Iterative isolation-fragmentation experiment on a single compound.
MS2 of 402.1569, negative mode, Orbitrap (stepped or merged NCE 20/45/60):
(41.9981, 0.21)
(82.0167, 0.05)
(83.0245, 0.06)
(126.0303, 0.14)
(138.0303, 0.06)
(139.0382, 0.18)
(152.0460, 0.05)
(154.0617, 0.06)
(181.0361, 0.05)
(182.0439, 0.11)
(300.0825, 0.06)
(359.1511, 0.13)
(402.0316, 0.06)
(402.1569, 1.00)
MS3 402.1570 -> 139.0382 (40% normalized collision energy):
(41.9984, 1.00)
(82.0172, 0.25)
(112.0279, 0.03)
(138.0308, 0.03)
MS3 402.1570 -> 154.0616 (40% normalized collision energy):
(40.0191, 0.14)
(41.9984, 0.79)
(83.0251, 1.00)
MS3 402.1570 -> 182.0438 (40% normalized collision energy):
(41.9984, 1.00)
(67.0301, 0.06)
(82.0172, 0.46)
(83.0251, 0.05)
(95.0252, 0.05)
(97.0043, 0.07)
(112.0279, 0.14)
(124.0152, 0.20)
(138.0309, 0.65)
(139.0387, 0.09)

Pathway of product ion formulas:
C22H20N5O3- -(C17H15N2O)-> C5H5N3O2-
C22H20N5O3- -(C16H12N2O)-> C6H8N3O2-
C22H20N5O3- -(C16H14N)-> C6H6N4O3-
adduct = [M-H]-
formula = C22H21N5O3
smiles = Nc1c(C(=O)N2CCN(C3c4ccccc4-c4ccccc43)CC2)[nH]c(=O)[nH]c1=O
